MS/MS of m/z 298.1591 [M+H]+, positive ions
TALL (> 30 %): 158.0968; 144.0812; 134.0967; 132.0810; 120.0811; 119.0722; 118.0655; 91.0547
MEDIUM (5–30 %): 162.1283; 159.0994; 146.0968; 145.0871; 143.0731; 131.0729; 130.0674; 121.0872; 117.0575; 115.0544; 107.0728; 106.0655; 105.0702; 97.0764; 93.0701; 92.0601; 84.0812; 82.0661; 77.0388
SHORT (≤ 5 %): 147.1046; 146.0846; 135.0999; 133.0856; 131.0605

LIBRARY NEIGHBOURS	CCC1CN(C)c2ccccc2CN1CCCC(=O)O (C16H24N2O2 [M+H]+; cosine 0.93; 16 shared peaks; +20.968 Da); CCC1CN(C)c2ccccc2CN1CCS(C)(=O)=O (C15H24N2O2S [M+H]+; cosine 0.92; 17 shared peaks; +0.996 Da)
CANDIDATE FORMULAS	C12H17F2N7 (+1.6 ppm), C14H23N3O2S (+2.4 ppm), C12H28NO3PS (-3.1 ppm), C11H22ClF2N5 (-4.6 ppm), C16H21F2NO2 (-7.4 ppm); 21 CHNOPSFCl formulas within 10 ppm
FORMULA	C14H23N3O2S
SMILES	CCC1CN(C)c2ccccc2CN1CCS(N)(=O)=O
INSTRUMENT	Bruker timsTOF Pro 2
COLLISION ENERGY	60 eV
CCS	164.3
